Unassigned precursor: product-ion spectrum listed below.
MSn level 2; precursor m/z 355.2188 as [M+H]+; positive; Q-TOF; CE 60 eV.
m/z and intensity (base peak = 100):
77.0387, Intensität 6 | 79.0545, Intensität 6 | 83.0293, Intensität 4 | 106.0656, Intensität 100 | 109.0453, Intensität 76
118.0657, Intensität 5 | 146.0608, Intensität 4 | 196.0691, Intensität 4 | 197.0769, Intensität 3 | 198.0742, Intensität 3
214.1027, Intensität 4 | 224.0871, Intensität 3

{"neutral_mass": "354.2107", "precursor_ion": "C22H28FN2O+", "fragments": "118.0657 C8H8N+; 109.0453 C7H6F+; 106.0656 C7H8N+; 79.0545 C6H7+; 77.0387 C6H5+", "diagnostic_ions": "109.0453 = fluorobenzyl; 77.0387 = phenyl", "formula": "C22H27FN2O", "rdbe": "10", "groups": "amide; tertiary amine; benzene ring; aryl fluoride", "smiles": "c1ccc(CN(C)C2CCCCC2)c(NC(=O)Cc2ccc(F)cc2)c1", "name": "N-(2-{[cyclohexyl(methyl)amino]methyl}phenyl)-2-(4-fluorophenyl)acetamide"}
